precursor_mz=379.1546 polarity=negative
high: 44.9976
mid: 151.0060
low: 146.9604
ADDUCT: [M+HCOO]-
NEUTRAL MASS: 334.1560
CANDIDATE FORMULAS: C17H23ClN4O (+1.1 ppm), C17H22F4O2 (+2.4 ppm), C12H23ClF4N4 (+5.0 ppm); 23 CHNOPSFCl formulas within 5 ppm
FORMULA: C17H23ClN4O
NAME: 2-chloro-N-(1,1,3,3-tetramethylbutyl)-5-(4H-1,2,4-triazol-4-yl)benzamide
SMILES: CC(C)(C)CC(C)(C)NC(=O)c1cc(-n2cnnc2)ccc1Cl
INSTRUMENT: Orbitrap ID-X
COLLISION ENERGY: NCE 60%
